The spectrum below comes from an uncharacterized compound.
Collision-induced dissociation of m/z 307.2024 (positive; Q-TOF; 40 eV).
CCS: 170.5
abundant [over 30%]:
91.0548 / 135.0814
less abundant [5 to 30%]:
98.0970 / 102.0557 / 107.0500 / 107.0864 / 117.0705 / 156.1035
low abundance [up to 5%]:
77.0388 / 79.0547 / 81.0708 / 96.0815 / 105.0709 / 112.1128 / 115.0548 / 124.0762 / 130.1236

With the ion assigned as [M+H]+, the free molecule has mass 307.2024 - 1.0073 = 306.1951.
The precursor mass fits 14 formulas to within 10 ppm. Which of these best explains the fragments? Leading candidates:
C17H26N2O3 +2.6 ppm, 100%
C15H23FN6 -5.6 ppm, 55%
C11H27N6O2P +5.9 ppm, 32%
Fragment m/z 135.0814 (C9H11O+) is derivable from C17H26N2O3 only; C15H23FN6 lacks the atoms for it.
Fragments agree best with C17H26N2O3, which has 6 rings plus double bonds and a +2.6 ppm error.
Breaking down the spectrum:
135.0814 C9H11O+, loss of C8H16N2O2
107.0864 C8H11+, loss of C9H16N2O3
107.0500 C7H7O+, loss of C10H20N2O2
98.0970 C6H12N+, loss of C11H15NO3
91.0548 C7H7+, loss of C10H20N2O3; benzyl/tropylium
Pieces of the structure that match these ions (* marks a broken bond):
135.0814 *Cc1ccccc1OCC
98.0970 *C1CCCN(*)CC1
91.0548 *Cc1ccccc1*
In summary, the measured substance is CCOc1ccccc1CNC(=O)N1CCCC(OC)CC1, of composition C17H26N2O3.
